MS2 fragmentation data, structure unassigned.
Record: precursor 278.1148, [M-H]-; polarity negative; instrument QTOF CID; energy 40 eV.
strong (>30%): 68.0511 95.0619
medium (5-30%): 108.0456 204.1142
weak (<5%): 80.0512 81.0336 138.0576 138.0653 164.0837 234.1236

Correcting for [M-H]-, the parent compound comes out at 278.1148 + 1.0073 = 279.1221 Da.
Only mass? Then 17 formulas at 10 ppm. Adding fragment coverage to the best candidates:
C13H17N3O4 +0.6 ppm, 100%
C10H18FN3O5 -3.5 ppm, 100%
C8H18ClN7O2 +3.7 ppm, 98%
C12H20F2NO2P +7.5 ppm, 99%
Result: C13H17N3O4 (+0.6 ppm, RDBE 7). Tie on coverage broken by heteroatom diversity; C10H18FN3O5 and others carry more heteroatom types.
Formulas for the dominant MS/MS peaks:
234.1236 C12H16N3O2-, loss of carbon dioxide (CO2)
204.1142 C11H14N3O-, loss of C2H2O3
164.0837 C8H10N3O-, loss of C5H6O3
108.0456 C6H6NO-, loss of C7H10N2O3
95.0619 C5H7N2-, loss of C8H9NO4
81.0336 C5H5O-, loss of C8H11N3O3
68.0511 C4H6N-, loss of C9H10N2O4
The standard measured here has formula C13H17N3O4 and structure Cc1cnn(C)c1C(=O)N1CC2COCC2(C(=O)O)C1.
